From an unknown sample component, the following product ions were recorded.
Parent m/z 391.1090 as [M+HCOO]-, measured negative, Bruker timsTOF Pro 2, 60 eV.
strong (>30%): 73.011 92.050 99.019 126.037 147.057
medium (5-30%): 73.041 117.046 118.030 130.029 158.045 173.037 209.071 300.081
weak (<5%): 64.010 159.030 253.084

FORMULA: C16H18N4O3S
NAME: N-{4-[(carbamoylmethyl)carbamoyl]phenyl}-3-(2-methyl-1,3-thiazol-4-yl)propanamide
SMILES: Cc1nc(CCC(=O)Nc2ccc(C(=O)NCC(N)=O)cc2)cs1
